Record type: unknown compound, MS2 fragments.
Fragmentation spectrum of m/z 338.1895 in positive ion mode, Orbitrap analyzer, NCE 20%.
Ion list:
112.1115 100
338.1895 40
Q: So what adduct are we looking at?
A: [M+H]+
Q: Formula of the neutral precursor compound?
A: C17H27N3O2S
Q: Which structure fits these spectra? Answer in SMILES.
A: COc1ccsc1C(=O)N1CCN(CC2CCCCN2C)CC1
